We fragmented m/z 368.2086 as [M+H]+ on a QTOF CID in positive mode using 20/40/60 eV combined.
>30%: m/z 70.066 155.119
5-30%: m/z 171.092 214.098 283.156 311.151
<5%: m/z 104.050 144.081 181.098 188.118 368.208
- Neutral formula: C20H25N5O2
- Inferred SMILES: O=C(NC1CC1)C1CCCN1C(=O)NCCc1cnn(-c2ccccc2)c1
- Identified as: N2-cyclopropyl-N1-[2-(1-phenyl-1H-pyrazol-4-yl)ethyl]pyrrolidine-1,2-dicarboxamide
